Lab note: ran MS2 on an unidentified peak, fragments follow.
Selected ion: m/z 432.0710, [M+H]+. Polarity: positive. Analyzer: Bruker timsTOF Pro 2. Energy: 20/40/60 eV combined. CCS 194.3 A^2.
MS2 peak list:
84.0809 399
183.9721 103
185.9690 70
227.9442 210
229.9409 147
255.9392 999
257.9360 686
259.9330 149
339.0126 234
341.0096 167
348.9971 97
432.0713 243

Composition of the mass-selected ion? C21H20Cl2N3OS+
Can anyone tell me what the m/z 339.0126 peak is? C15H13Cl2N2OS+
Neutral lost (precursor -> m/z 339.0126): C6H7N
Anyone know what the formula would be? C21H19Cl2N3OS
Assigned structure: O=C(c1csc(-c2ccc(Cl)c(Cl)c2)n1)N1CCC(Nc2ccccc2)CC1
